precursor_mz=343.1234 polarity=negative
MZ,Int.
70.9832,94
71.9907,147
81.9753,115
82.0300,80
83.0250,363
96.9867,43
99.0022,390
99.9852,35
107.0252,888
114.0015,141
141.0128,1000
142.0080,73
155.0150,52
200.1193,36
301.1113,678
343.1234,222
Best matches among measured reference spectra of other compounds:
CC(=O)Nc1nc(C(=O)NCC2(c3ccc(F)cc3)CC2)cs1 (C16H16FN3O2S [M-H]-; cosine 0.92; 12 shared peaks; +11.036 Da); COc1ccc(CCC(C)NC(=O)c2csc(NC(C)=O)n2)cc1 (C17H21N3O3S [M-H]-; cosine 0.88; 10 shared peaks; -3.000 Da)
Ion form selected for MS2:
[M-H]-
Which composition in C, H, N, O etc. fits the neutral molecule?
C17H20N4O2S
Write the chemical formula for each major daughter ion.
301.1113 C15H17N4OS-; 142.0080 C4H4N3OS-; 141.0128 C5H5N2OS-; 114.0015 C4H4NOS-; 99.0022 C3H3N2S-; 96.9867 C3HN2S-; 82.0300 C4H4NO-; 81.9753 C3NS-
Functional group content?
amide, aniline nitrogen, benzene ring, pyrrolidine, thiazole
Elucidated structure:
c1ccccc1N1CCC(CNC(=O)c2csc(NC(C)=O)n2)C1
Which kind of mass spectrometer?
Bruker timsTOF Pro 2
Which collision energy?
40 eV
CCS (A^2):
194.1
